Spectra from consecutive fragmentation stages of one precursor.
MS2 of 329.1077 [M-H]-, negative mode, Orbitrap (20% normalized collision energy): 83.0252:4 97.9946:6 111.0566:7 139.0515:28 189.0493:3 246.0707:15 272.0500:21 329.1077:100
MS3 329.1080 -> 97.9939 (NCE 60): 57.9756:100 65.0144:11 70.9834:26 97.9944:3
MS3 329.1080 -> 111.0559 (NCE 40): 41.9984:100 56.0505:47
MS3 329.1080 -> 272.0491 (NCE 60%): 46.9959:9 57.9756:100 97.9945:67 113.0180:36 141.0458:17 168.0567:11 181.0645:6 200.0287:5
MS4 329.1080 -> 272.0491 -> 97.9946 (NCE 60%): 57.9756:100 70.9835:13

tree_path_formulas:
C16H17N4O2S- -(C13H15N2O2)-> C3H2N2S-
C16H17N4O2S- -(C11H10N2OS)-> C5H7N2O-
C16H17N4O2S- -(C3H7N)-> C13H10N3O2S- -(C10H8NO2)-> C3H2N2S-
- Which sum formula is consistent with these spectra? C16H18N4O2S
- What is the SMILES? C=CCNC(=O)CNC(=O)c1cccc(-n2ccnc2SC)c1
